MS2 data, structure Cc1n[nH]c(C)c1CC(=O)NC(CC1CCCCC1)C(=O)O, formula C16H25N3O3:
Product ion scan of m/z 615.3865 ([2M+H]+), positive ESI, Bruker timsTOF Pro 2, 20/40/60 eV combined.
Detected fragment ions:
308.198 100 C16H26N3O3+
262.190 4 C15H24N3O+
137.071 14 C7H9N2O+
109.076 3 C6H9N2+
68.049 2 C4H6N+
